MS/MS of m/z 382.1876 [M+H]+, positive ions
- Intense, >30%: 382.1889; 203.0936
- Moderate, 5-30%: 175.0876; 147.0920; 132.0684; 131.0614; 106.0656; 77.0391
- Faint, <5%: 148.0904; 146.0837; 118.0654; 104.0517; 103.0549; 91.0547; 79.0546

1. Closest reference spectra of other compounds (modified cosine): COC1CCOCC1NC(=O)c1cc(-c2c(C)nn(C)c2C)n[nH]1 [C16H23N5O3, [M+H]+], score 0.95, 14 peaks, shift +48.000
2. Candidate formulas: C20H23N5O3 (+0.6 ppm), C14H29Cl2N7O (-1.9 ppm), C16H27F3N3O2P (+2.7 ppm), C20H23F4N3 (-6.5 ppm); 60 CHNOPSFCl formulas within 10 ppm
3. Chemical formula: C20H23N5O3
4. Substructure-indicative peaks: 91.0547 = benzyl/tropylium; 77.0391 = phenyl
5. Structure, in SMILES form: COc1ccc2c(c1)OCC(NC(=O)c1cc(-c3c(C)nn(C)c3C)n[nH]1)C2
6. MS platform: Bruker timsTOF Pro 2
7. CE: 20/40/60 eV combined
8. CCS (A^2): 203.7
